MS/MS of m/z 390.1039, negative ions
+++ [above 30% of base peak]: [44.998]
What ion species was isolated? [M+HCOO]-
What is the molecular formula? C16H16FN5OS
Report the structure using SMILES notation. NC(=O)c1cccc(-c2nc(-c3cn(CCCCF)nn3)cs2)c1
Known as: 3-{4-[1-(4-fluorobutyl)-1H-1,2,3-triazol-4-yl]-1,3-thiazol-2-yl}benzamide
MS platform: Orbitrap ID-X
Energy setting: NCE 60%
